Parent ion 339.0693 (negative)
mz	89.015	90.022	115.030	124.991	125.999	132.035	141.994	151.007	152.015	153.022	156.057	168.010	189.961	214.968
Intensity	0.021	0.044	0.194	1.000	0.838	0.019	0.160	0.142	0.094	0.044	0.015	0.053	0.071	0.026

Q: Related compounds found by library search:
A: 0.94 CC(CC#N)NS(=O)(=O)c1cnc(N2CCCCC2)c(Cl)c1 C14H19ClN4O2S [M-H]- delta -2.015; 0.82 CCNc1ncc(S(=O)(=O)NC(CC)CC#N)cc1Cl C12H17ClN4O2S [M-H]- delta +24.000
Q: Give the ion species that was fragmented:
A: [M-H]-
Q: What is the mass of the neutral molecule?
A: 340.0761
Q: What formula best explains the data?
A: C14H17ClN4O2S
Q: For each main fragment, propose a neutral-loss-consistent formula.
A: 189.961 C5H3ClN2O2S-; 151.007 C7H4ClN2-; 125.999 C5H3ClN2-; 124.991 C5H2ClN2-; 115.030 C7H3N2-
Q: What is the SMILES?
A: CC(CC#N)NS(=O)(=O)c1cnc(N2CC=CCC2)c(Cl)c1
Q: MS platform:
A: Bruker timsTOF Pro 2
Q: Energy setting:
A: 60 eV
Q: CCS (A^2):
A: 179.3
